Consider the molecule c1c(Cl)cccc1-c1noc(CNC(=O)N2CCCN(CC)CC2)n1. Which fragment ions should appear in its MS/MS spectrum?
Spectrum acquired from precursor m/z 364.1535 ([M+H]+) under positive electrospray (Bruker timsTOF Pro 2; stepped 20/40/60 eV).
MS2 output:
strong (>30%): 129.139 [C7H17N2+]
medium (5-30%): 86.096 [C5H12N+] 101.108 [C5H13N2+] 127.087 [C6H11N2O+]
weak (<5%): 364.154 [C17H23ClN5O2+] 72.081 [C4H10N+] 127.123 [C7H15N2+]
Ion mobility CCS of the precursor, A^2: 176.9
